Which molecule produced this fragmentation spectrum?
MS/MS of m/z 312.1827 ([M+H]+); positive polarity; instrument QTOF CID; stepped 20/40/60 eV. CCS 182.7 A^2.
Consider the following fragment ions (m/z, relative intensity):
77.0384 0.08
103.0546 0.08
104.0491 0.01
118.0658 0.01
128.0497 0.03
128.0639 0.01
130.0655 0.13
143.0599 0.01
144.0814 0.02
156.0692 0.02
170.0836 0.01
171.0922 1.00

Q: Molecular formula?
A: C17H21N5O
Q: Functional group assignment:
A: aniline nitrogen; benzene ring; pyrazole
Q: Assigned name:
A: 5-tert-butyl-N-[(3-methyl-1-phenyl-1H-pyrazol-4-yl)methyl]-1,3,4-oxadiazol-2-amine
Q: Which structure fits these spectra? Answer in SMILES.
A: Cc1nn(-c2ccccc2)cc1CNc1nnc(C(C)(C)C)o1
